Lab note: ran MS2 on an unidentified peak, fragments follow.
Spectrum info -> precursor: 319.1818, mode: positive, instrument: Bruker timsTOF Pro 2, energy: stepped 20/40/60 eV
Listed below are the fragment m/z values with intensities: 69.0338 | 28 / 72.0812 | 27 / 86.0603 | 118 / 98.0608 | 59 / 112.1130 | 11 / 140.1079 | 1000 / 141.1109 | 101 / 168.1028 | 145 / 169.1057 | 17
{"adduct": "[M+H]+", "formula": "C18H23FN2O2", "groups": "amide, lactam, benzene ring, aryl fluoride", "smiles": "CC(C)C(C(=O)NC1CC1c1ccc(F)cc1)N1CCCC1=O"}
